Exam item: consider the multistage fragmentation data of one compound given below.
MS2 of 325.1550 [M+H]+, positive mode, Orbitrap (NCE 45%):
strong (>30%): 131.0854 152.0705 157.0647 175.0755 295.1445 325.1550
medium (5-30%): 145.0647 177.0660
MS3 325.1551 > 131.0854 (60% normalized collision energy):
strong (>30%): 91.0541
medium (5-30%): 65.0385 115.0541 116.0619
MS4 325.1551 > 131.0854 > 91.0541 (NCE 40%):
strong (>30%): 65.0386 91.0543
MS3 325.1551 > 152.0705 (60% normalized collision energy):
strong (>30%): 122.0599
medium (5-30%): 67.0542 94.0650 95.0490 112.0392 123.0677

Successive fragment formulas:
C19H21N2O3+ -(C9H10N2O3)-> C10H11+ -(C3H4)-> C7H7+
Question: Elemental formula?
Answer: C19H20N2O3
Question: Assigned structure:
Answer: O=C(Nc1cnc2c(c1)COCC2)c1cccc(C2CCOC2)c1
